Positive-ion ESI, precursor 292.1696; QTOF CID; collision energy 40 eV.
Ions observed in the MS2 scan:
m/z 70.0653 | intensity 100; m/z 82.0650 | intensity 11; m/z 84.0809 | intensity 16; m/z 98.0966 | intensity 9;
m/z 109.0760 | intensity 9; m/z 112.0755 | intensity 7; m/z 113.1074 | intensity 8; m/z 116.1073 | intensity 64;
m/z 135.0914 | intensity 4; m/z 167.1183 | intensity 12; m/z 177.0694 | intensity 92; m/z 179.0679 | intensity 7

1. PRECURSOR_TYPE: [M+H]+
2. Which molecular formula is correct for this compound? C12H25N3O3S
3. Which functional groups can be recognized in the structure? secondary amine; sulfonamide; morpholine; pyrrolidine
4. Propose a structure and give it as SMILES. CNCC1CCCN1S(=O)(=O)N1CC(C)OCC1C
5. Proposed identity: ({1-[(2,5-dimethylmorpholin-4-yl)sulfonyl]pyrrolidin-2-yl}methyl)(methyl)amine
